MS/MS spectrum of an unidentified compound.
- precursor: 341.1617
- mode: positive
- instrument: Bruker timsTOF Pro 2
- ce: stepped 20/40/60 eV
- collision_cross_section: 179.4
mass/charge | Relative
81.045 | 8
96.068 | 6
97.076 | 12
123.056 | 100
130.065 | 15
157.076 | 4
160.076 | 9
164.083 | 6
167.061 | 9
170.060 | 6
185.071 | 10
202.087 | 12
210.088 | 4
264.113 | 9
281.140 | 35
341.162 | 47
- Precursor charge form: [M+H]+
- So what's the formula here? C18H20N4O3
- Which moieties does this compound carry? ester, amide, methoxy, benzene ring, indole, pyrazole
- Canonical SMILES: COC(=O)C(Cc1c[nH]c2ccccc12)NC(=O)c1cc(C)nn1C
